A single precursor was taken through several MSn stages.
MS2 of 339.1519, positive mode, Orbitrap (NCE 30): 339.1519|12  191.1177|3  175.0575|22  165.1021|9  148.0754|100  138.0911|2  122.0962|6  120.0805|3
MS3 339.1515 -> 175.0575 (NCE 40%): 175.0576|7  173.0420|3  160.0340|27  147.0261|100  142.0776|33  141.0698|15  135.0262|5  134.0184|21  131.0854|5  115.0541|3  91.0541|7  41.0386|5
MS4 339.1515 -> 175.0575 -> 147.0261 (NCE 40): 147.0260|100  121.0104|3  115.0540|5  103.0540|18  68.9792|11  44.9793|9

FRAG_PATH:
C20H23N2OS+ -(C9H12N2O)-> C11H11S+ -(C2H4)-> C9H7S+
Which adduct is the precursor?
[M+H]+
Give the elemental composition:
C20H22N2OS
Resolved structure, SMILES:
CC(Cc1csc2ccccc12)NC(=O)c1cccc(N(C)C)c1
